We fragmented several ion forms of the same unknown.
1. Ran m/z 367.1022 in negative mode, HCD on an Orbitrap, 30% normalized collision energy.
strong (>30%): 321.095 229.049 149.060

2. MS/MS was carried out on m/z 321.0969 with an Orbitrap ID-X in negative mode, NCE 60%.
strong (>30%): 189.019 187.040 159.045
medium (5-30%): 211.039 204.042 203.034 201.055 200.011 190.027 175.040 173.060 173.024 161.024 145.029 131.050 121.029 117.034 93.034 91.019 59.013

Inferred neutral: 322.1040 from 367.1022 as [M+HCOO]-; 322.1042 from 321.0969 as [M-H]-
Composition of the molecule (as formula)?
C16H18O7
Give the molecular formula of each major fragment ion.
from the [M+HCOO]- precursor, 321.095 C16H17O7-; 229.049 C13H9O4-; 149.060 C9H9O2-
Likely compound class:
Organoheterocyclic compounds > Naphthopyrans > Naphthopyranones
Annotation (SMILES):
CC1OC(CCO)CC2(O)C(=O)c3cccc(O)c3C(=O)C12O
